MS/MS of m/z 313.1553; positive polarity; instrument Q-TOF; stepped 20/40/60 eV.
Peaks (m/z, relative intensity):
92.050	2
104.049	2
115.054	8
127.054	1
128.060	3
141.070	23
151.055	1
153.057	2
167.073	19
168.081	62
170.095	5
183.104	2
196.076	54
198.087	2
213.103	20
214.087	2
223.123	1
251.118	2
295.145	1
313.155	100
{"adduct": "[M+H]+", "formula": "C18H20N2O3", "smiles": "Cc1nc(-c2ccccc2)ccc1C(=O)NC1(CO)CCOC1"}
